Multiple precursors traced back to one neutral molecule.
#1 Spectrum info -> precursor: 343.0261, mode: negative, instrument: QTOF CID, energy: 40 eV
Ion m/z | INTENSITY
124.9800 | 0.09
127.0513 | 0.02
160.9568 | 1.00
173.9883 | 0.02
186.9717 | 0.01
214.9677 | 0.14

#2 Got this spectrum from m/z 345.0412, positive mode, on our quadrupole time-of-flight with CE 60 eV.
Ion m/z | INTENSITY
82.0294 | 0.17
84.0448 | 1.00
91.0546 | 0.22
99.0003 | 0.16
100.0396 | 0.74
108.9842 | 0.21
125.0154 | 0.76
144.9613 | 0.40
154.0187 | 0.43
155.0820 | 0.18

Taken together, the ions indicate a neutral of 344.0334 from 343.0261 as [M-H]-; 344.0339 from 345.0412 as [M+H]+.
{"formula": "C14H14Cl2N2O4", "fragments": "from the [M-H]- precursor, 214.9677 C9H5Cl2O2-; 160.9568 C6H3Cl2O-; 124.9800 C6H2ClO-", "smiles": "O1C(=O)NCC12CN(C(=O)C(C)Oc1ccc(Cl)cc1Cl)C2"}
